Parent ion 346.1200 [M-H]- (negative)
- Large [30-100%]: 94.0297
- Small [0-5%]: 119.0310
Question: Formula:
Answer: C20H17N3O3
Question: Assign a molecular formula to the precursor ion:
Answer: C20H16N3O3-
Question: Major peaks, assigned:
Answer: 94.0297 C5H4NO-
Question: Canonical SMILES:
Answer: CNC(=O)c1cccc(NC(=O)c2cccc(Oc3ccncc3)c2)c1
Question: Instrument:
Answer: Bruker timsTOF Pro 2
Question: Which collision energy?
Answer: 60 eV
Question: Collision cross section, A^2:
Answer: 195.8
